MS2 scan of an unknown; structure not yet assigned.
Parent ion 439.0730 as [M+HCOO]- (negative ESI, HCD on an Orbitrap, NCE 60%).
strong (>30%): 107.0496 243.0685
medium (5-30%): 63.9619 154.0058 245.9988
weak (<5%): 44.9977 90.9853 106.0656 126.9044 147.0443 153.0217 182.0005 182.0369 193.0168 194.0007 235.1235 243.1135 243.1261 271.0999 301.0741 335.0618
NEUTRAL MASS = 394.0754
FORMULA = C18H19ClN2O4S
RDBE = 10
GROUPS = amide, aniline nitrogen, sulfonamide, benzene ring, aryl chloride
SMILES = Cc1cccc(OCC(=O)Nc2ccc(Cl)c(N3CCCS3(=O)=O)c2)c1
